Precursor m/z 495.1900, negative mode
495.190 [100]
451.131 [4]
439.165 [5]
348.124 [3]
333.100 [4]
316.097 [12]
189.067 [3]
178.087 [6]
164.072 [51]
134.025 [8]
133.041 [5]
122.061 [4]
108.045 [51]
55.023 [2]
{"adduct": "[M-H]-", "neutral_mass": "496.1990", "formula": "C25H29ClN6O3", "precursor_ion": "C25H28ClN6O3-", "smiles": "CCC(=O)Nc1cccc(Oc2nc(Nc3ccc(N4CCN(C)CC4)cc3OC)ncc2Cl)c1", "instrument": "Orbitrap ID-X", "collision_energy": "NCE 20/45/60 merged"}
